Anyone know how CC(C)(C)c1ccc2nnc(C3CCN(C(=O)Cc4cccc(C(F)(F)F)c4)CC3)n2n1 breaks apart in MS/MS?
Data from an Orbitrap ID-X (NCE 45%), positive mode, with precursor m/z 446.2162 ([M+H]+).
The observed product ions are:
57.0697		14
82.0649		9
159.0415		9
167.0298		7
177.1135		16
204.1245		17
258.1714		30
260.1871		50
426.2103		100
428.2058		16
446.2155		12
